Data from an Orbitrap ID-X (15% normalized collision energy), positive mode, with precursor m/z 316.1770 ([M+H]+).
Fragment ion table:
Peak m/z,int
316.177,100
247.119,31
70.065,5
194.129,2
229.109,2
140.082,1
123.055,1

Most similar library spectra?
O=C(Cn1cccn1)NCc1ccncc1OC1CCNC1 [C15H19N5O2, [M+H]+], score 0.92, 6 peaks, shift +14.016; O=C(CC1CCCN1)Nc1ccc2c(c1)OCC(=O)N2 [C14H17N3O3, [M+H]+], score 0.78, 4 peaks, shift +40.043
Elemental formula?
C16H21N5O2
Q: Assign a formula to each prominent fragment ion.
247.119 C12H15N4O2+; 70.065 C4H8N+
Characteristic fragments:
70.065 = pyrrolinium (proline/pyrrolidine immonium)
Structure, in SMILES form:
Cc1cnn(CC(=O)NCc2ccncc2OC2CCNC2)c1
